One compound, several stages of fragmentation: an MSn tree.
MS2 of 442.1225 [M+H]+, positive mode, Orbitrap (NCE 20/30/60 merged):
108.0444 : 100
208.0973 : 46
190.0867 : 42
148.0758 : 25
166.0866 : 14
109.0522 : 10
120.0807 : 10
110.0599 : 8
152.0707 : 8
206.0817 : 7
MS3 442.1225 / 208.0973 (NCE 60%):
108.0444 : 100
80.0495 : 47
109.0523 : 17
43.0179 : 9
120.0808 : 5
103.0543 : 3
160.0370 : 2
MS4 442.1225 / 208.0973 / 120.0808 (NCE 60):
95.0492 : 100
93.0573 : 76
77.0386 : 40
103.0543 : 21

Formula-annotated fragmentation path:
C19H19F3N3O6+, minus C8H5F3N2O3 gives C11H14NO3+, minus C3H4O3 gives C8H10N+
{"formula": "C19H18F3N3O6", "class": "Benzenoids > Benzene and substituted derivatives > Anilides", "smiles": "CC(=O)Nc1ccc(OCC(C)(O)C(=O)Nc2ccc([N+](=O)[O-])c(C(F)(F)F)c2)cc1", "name": "Andarine"}
